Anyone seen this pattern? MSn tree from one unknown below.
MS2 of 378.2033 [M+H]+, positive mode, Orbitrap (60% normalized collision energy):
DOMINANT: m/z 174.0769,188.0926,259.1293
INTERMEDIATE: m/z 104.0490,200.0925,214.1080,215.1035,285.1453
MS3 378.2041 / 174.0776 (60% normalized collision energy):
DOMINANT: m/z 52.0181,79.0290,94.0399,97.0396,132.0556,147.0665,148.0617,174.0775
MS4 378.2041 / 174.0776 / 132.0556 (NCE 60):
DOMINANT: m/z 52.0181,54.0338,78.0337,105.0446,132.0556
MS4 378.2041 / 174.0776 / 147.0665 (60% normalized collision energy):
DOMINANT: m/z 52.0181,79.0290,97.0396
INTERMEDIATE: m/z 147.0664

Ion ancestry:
C20H24N7O+, minus C12H16N2O gives C8H8N5+, minus CH2N2 gives C7H6N3+
C20H24N7O+, minus C12H16N2O gives C8H8N5+, minus CHN gives C7H7N4+
formula: C20H23N7O
smiles: c1ccc(N2CCN(c3nc(N4CCOCC4)c4nccnc4n3)CC2)cc1
name: 4-[2-(4-phenylpiperazinyl)pteridin-4-yl]morpholine
